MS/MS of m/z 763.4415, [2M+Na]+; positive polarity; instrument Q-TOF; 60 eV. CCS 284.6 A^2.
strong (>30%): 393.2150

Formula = C22H30N2O3
Precursor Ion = C44H60N4NaO6+
Fragments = 393.2150 C22H30N2NaO3+
